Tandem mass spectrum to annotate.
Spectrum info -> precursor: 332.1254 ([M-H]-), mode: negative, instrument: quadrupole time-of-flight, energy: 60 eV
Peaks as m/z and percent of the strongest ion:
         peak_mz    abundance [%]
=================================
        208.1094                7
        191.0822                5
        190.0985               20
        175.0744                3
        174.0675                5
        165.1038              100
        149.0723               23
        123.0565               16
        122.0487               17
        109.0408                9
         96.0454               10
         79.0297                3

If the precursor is [M-H]-, then M = 332.1254 + 1.0073 = 333.1327 Da.
formula_candidates=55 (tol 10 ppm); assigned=C16H19N3O5; error=+0.6 ppm; rdbe=9
What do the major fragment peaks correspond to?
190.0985 C10H12N3O-, loss of C6H6O4
165.1038 C9H13N2O-, loss of C7H5NO4
149.0723 C8H9N2O-, loss of C8H9NO4
109.0408 C5H5N2O-, loss of C11H13NO4
96.0454 C5H6NO-, loss of C11H12N2O4
Annotated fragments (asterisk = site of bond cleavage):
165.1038 *c1c(C)nc(C(C)(C)C)[nH]c1=O
109.0408 *c1nc(C)c(*)c(=O)[nH]1
96.0454 *NCc1ccc(*)o1
Annotation: Cc1nc(C(C)(C)C)[nH]c(=O)c1C(=O)NCc1ccc(C(=O)O)o1, C16H19N3O5
